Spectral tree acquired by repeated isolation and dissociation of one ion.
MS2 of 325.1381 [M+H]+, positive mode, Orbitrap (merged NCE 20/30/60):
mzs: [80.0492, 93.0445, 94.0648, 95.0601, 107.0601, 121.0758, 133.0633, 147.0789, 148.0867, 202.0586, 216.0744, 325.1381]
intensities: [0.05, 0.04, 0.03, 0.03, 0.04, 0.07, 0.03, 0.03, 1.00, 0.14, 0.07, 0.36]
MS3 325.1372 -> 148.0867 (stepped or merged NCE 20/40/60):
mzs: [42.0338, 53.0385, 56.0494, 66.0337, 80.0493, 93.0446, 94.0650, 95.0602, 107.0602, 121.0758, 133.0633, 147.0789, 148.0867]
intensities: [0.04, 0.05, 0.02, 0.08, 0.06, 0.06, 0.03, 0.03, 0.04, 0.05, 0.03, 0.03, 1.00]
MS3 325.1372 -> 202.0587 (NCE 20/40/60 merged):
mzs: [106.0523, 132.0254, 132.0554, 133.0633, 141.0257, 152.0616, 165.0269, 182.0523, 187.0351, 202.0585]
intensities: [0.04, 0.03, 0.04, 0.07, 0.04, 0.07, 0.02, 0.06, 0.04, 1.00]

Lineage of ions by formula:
C14H16F3N6+ -(C6H6F3N3)-> C8H10N3+
C14H16F3N6+ -(C6H9N3)-> C8H7F3N3+
Formula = C14H15F3N6
Smiles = Cc1ccc(N2CC(N(C)c3nccc(C(F)(F)F)n3)C2)nn1
